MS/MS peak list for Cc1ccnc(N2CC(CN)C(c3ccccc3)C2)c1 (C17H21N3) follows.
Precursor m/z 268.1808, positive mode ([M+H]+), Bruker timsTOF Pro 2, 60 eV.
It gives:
209.107 12 C14H13N2+
159.092 12 C10H11N2+
144.081 8 C10H10N+
133.076 25 C8H9N2+
129.070 14 C10H9+
128.062 26 C10H8+
127.055 8 C10H7+
121.076 21 C7H9N2+
116.062 26 C9H8+
115.055 30 C9H7+
92.050 55 C6H6N+
91.055 100 C7H7+
CCS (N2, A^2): 168.5
